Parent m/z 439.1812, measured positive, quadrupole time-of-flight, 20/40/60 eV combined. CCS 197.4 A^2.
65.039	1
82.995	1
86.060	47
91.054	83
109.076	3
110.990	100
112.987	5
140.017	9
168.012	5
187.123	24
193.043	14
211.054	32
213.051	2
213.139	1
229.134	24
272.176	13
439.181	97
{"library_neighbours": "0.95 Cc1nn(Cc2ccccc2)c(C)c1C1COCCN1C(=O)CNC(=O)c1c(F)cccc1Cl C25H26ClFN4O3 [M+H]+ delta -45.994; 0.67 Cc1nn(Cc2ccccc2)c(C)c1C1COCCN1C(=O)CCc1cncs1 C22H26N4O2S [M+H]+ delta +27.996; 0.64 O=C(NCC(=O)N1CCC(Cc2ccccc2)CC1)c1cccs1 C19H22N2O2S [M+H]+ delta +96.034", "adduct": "[M+H]+", "candidate_formulas": "C14H27ClN8O6 (-0.6 ppm), C21H31N2O4PS (-0.7 ppm), C15H25ClF6N6 (+1.3 ppm), C23H26N4O3S (+3.1 ppm), C17H31ClN4O5S (+8.1 ppm); 204 CHNOPSFCl formulas within 10 ppm", "formula": "C23H26N4O3S", "groups": "amide; benzene ring; morpholine; thiophene; pyrazole", "smiles": "Cc1c(C2COCCN2C(=O)CNC(=O)c2cccs2)c(C)nn1Cc1ccccc1", "name": "N-{2-[3-(1-benzyl-3,5-dimethyl-1H-pyrazol-4-yl)morpholin-4-yl]-2-oxoethyl}thiophene-2-carboxamide"}
